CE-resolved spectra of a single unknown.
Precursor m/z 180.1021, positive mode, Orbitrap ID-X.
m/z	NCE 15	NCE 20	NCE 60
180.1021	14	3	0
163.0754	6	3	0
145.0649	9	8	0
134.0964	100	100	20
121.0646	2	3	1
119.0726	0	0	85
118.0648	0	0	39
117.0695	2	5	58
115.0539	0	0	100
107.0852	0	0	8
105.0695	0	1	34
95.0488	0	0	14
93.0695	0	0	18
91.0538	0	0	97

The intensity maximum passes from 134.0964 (C9H12N+) at low energy to 115.0539 (C9H7+) at high energy.
- Precursor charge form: [M+H]+
- What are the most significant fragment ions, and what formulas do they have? 134.0964 C9H12N+, 119.0726 C8H9N+, 118.0648 C8H8N+, 117.0695 C9H9+, 115.0539 C9H7+, 105.0695 C8H9+, 93.0695 C7H9+, 91.0538 C7H7+
- What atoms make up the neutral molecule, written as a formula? C10H13NO2
- Inferred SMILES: Cc1cccc(CC(N)C(=O)O)c1
- Which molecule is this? 3-Methyl-L-phenylalanine
